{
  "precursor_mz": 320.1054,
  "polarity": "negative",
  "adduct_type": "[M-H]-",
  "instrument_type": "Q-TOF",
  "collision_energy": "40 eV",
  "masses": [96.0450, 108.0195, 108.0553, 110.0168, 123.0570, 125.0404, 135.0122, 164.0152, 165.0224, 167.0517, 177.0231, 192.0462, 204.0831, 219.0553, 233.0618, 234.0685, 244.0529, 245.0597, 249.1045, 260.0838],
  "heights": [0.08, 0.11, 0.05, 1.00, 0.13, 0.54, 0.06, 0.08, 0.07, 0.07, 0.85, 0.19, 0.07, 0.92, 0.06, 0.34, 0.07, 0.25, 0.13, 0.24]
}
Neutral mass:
321.1125
Composition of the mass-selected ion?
C15H15FN3O4-
Fragment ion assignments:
260.0838 C13H11FN3O2-, 234.0685 C11H9FN3O2-, 125.0404 C7H6FO-
Formula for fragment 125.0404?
C7H6FO-
Which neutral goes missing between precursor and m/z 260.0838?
C2H4O2
What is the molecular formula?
C15H16FN3O4
Double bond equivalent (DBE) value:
9
Which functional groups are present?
carboxylic acid, amide, methoxy, benzene ring, pyrazole, aryl fluoride
Q: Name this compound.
2-[4-(4-fluoro-3-methoxybenzamido)-1H-pyrazol-1-yl]-2-methylpropanoic acid
Elucidated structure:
c1cc(F)c(OC)cc1C(=O)Nc1cnn(C(C)(C)C(=O)O)c1
